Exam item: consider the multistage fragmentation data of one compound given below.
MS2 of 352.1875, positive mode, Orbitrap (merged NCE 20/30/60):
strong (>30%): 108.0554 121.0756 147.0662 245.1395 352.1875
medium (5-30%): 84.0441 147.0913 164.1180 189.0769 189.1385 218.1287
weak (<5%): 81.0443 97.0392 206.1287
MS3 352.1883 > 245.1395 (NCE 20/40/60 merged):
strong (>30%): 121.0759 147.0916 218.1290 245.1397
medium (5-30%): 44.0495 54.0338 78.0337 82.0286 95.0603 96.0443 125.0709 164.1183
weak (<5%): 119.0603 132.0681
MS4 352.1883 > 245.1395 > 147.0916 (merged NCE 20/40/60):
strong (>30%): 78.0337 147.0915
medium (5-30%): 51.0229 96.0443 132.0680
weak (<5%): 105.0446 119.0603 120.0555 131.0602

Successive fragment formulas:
C18H22N7O+ -(C5H5N3)-> C13H17N4O+ -(C4H6N2O)-> C9H11N2+
Q: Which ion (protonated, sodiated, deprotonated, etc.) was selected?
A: [M+H]+
Q: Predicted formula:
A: C18H21N7O
Q: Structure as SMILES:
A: C1CN(c2ccccn2)CCN1C(=O)CCNc1cnc2cnccn12
Q: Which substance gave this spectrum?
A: 3-({IMIDAZO[1,2-A]PYRAZIN-3-YL}AMINO)-1-[4-(PYRIDIN-2-YL)PIPERAZIN-1-YL]PROPAN-1-ONE
